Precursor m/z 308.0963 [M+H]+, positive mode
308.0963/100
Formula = C16H13N5S
Instrument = Orbitrap ID-X
Collision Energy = NCE 20%
